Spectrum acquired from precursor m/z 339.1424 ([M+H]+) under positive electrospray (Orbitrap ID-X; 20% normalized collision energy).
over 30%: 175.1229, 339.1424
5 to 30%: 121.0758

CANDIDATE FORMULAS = C16H17F3N4O (-1.0 ppm), C11H15FN10O2 (-3.6 ppm), C13H27ClN4S2 (-4.3 ppm); 28 CHNOPSFCl formulas within 5 ppm
FORMULA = C16H17F3N4O
PRECURSOR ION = C16H18F3N4O+
RDBE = 9
SMILES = FC(F)(F)c1ccnc(OC2CCN(Cc3ccccn3)CC2)n1
